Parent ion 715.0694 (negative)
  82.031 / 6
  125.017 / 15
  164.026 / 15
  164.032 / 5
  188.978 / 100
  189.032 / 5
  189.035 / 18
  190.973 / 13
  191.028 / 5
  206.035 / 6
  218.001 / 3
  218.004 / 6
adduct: [2M-H]-
formula: C14H15ClN2O5S
smiles: Cc1cc(CN(C)S(=O)(=O)c2cc(Cl)cc(C(=O)O)c2C)no1
name: 5-chloro-2-methyl-3-{methyl[(5-methyl-1,2-oxazol-3-yl)methyl]sulfamoyl}benzoic acid
instrument: Bruker timsTOF Pro 2
collision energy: 60 eV
ccs: 244.0
